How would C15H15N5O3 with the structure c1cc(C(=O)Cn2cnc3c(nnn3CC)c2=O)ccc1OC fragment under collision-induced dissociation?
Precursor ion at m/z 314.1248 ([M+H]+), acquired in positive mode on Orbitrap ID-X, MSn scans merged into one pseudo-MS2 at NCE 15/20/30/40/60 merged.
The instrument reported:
major [30-100%]: [166.0723 [C6H8N5O+]; 314.1247 [C15H16N5O3+]; 196.0826; 121.0645 [C8H9O+]; 138.0409 [C4H4N5O+]; 67.0289; 82.0650; 151.0977; 206.0672 [C8H8N5O2+]]
moderate [5-30%]: [95.0601; 54.0338; 94.0397; 178.0721 [C7H8N5O+]; 55.0290; 110.0348; 122.0346; 78.0463 [C6H6+]; 96.0555; 148.0753]
minor [0-5%]: [56.0494]
